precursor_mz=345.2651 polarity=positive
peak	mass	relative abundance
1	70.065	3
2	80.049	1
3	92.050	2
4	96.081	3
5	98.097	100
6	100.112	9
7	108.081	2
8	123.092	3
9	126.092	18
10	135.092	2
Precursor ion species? [M+H]+
Candidate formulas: C20H32N4O (+0.6 ppm), C18H37N2O2P (-4.2 ppm), C13H29FN10 (+5.1 ppm); 11 CHNOPSFCl formulas within 10 ppm
Neutral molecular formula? C20H32N4O
SMILES: CCN(CC(=O)N1CCCC(N(C)Cc2ccccn2)CC1)C1CC1
Name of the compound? 2-[cyclopropyl(ethyl)amino]-1-(4-{methyl[(pyridin-2-yl)methyl]amino}azepan-1-yl)ethan-1-one
Which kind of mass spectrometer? Bruker timsTOF Pro 2
Collision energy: 40 eV
CCS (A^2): 178.6
